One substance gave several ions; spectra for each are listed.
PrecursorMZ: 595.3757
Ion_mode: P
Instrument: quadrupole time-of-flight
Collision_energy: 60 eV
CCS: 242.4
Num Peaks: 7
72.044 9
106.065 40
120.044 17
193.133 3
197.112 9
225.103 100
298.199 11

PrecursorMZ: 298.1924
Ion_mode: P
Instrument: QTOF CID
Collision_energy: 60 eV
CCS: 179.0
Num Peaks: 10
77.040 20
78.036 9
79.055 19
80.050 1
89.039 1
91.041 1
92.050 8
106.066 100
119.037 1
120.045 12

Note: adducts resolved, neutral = 297.1842 from 595.3757 as [2M+H]+; 297.1851 from 298.1924 as [M+H]+.
FORMULA	C18H23N3O
FRAGMENTS	from the [2M+H]+ precursor, 225.103 C14H13N2O+; 193.133 C11H17N2O+; 120.044 C7H6NO+; 106.065 C7H8N+; 72.044 C3H6NO+
SMILES	CCN(CC)C(=O)c1ccc(NCc2cccnc2C)cc1
